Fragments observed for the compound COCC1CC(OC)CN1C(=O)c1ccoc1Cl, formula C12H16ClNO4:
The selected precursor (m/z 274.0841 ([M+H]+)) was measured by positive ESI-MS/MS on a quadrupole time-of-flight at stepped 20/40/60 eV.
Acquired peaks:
72.9851 71 C3H2Cl+
86.9641 140
100.9796 29 C4H2ClO+
128.9745 893 C5H2ClO2+
142.0061 25 C6H5ClNO+
210.0324 21 C10H9ClNO2+
242.0585 999 C11H13ClNO3+
274.0850 124 C12H17ClNO4+
